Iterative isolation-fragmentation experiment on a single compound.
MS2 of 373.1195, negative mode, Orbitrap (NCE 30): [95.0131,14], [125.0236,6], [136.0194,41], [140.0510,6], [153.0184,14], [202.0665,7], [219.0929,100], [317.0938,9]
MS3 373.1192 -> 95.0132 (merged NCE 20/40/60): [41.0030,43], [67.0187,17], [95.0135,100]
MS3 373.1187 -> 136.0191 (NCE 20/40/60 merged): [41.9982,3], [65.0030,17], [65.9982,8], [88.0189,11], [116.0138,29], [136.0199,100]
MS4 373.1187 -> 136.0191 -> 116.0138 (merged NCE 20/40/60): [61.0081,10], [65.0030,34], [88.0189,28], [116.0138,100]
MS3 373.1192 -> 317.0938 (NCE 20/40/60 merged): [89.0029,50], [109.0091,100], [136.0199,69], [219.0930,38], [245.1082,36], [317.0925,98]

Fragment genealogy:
C19H18FN2O5- -(C14H15FN2O3)-> C5H3O2-
C19H18FN2O5- -(C3H4O)-> C16H14FN2O4-
1. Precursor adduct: [M-H]-
2. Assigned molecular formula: C19H19FN2O5
3. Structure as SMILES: C(c1oc(CO)cc(=O)c1O)N1CCC(c2noc3cc(F)ccc23)CC1
